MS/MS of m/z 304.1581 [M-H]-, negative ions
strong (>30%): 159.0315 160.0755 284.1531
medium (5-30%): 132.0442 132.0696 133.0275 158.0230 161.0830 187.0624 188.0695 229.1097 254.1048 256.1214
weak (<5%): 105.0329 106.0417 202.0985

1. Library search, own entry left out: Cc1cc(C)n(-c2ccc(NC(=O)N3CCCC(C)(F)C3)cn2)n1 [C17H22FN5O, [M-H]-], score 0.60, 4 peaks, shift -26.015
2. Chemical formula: C15H20FN5O
3. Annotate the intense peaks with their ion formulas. 284.1531 C15H18N5O-, 188.0695 C9H8N4O-, 187.0624 C9H7N4O-, 161.0830 C8H9N4-, 159.0315 C7H3N4O-
4. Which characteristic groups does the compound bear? amide, pyrazole
5. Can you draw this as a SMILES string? CCn1cc(-c2n[nH]cc2C(=O)N2CCCCC(F)C2)cn1
6. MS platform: Bruker timsTOF Pro 2
7. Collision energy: 40 eV
8. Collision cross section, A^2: 174.9
